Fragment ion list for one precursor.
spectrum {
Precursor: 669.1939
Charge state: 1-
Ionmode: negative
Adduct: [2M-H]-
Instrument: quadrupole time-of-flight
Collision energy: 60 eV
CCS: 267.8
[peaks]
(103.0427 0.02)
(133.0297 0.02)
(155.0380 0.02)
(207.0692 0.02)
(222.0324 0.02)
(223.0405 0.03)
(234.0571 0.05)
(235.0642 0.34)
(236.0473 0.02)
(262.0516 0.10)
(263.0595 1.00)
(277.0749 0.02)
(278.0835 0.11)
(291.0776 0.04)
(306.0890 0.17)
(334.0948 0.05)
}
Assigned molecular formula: C17H13N5O3
Identity: 5-methoxy-N-[3-(1H-1,2,3,4-tetrazol-5-yl)phenyl]-1-benzofuran-3-carboxamide
Annotation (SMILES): COc1ccc2occ(C(=O)Nc3cccc(-c4nnn[nH]4)c3)c2c1
